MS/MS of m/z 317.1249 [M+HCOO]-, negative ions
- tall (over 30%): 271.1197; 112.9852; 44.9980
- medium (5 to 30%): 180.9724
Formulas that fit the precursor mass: C9H17ClN8 (+0.8 ppm), C14H16N4O2 (-2.3 ppm), C6H18ClFN8O (-3.4 ppm); 9 CHNOPSFCl formulas within 5 ppm
Deduce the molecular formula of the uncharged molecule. C14H16N4O2
Annotated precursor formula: C15H17N4O4-
Assign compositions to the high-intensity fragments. 271.1197 C14H15N4O2-
Deduced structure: CC(=O)NC1CCN(C(=O)c2ccc3nc[nH]c3c2)C1
Q: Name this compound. N-[1-(1H-1,3-benzodiazole-5-carbonyl)pyrrolidin-3-yl]acetamide
Instrument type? Orbitrap ID-X
CE: NCE 20/60 merged
